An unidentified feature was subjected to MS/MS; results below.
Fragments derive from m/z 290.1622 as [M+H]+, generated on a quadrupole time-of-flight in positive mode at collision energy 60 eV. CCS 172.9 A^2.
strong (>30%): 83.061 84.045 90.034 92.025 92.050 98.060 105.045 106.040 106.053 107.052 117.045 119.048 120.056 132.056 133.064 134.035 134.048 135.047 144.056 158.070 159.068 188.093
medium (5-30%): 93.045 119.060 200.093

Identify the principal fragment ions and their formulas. 144.056 C8H6N3+, 132.056 C7H6N3+, 106.040 C5H4N3+, 105.045 C6H5N2+, 92.025 C4H2N3+
m/z 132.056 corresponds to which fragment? C7H6N3+
Loss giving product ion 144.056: C6H14N2O2
Predicted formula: C14H19N5O2
Ring/double-bond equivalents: 8
What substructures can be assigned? methoxy; aniline nitrogen; pyrrolidine; imidazole
Candidate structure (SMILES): COC1CN(c2cncc(-n3ccnc3C)n2)CC1OC
